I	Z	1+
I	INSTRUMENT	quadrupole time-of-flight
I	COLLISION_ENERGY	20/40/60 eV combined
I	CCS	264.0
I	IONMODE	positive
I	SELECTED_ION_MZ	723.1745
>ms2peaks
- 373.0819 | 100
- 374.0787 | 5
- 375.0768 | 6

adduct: [2M+Na]+
formula: C14H17F3N2O3S
